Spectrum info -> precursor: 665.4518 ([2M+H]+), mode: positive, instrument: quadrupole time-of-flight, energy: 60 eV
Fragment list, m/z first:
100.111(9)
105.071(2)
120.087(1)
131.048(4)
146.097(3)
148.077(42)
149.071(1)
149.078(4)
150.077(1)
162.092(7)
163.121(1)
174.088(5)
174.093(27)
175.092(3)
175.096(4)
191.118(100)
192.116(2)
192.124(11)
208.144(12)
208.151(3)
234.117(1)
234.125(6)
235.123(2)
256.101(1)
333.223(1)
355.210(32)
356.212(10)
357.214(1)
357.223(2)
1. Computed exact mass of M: 332.2212
2. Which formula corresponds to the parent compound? C18H28N4O2
3. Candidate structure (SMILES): CC(N)c1ccc(C(=O)NCCNC(=O)NC2CCCCC2)cc1
